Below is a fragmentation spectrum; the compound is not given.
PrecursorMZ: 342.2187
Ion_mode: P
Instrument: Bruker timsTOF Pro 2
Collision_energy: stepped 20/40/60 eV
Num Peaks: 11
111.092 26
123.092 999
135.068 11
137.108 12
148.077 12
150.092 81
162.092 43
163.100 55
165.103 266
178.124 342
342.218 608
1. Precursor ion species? [M+H]+
2. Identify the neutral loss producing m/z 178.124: C9H12N2O
3. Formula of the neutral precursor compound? C20H27N3O2
4. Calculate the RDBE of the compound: 9
5. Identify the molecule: 1-(8-methoxy-5-methyl-1,2,3,4-tetrahydroquinolin-1-yl)-3-(1,3,5-trimethyl-1H-pyrazol-4-yl)propan-1-one
6. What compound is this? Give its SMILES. COc1ccc(C)c2c1N(C(=O)CCc1c(C)nn(C)c1C)CCC2
